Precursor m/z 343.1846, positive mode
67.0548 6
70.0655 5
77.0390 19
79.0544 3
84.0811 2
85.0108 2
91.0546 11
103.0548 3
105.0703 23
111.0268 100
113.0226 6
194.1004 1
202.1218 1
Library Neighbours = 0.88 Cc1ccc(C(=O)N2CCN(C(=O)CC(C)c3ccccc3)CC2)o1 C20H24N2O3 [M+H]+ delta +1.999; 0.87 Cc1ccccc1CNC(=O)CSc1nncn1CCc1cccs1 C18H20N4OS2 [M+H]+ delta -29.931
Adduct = [M+H]+
Neutral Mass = 342.1766
Candidate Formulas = C14H25F3N2O4 (+2.0 ppm), C20H26N2OS (+2.2 ppm), C11H27ClN6O4 (-2.7 ppm), C12H22N8O4 (+2.7 ppm), C17H22N6O2 (-9.1 ppm); 46 CHNOPSFCl formulas within 10 ppm
Formula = C20H26N2OS
Fragments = 111.0268 C6H7S+, 105.0703 C8H9+, 103.0548 C8H7+, 91.0546 C7H7+, 79.0544 C6H7+, 77.0390 C6H5+, 70.0655 C4H8N+, 67.0548 C5H7+
Smiles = O=C(CCc1ccccc1)NC1CCN(CCc2cccs2)CC1
Instrument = Bruker timsTOF Pro 2
Collision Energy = 60 eV
Ccs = 179.0
